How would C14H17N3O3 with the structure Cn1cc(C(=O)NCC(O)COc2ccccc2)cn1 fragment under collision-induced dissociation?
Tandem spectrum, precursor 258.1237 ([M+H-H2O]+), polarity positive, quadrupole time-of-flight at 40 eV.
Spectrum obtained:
109.0398 ... 999 / 79.0550 ... 721 / 103.0547 ... 248 / 77.0403 ... 224 / 91.0552 ... 107 / 105.0664 ... 97 / 133.0665 ... 47
CCS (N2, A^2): 158.0
